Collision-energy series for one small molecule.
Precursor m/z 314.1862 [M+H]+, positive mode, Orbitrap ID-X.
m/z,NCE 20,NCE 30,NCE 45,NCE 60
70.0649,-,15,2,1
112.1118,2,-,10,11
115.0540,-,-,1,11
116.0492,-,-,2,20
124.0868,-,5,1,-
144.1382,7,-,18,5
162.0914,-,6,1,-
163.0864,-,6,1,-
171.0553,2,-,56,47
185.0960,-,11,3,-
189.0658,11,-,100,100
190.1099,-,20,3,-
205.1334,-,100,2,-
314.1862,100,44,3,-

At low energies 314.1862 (C18H24N3O2+) dominates the spectrum; 189.0658 (C10H9N2O2+) does so at high energies.
fragments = 190.1099 C11H14N2O+; 189.0658 C10H9N2O2+; 171.0553 C10H7N2O+; 144.1382 C8H18NO+; 112.1118 C7H14N+; 70.0649 C4H8N+
formula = C18H23N3O2
smiles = COCCC1CCN(C(=O)c2cc(-c3ccccc3)n[nH]2)CC1
name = 4-(2-METHOXYETHYL)-1-(3-PHENYL-1H-PYRAZOLE-5-CARBONYL)PIPERIDINE
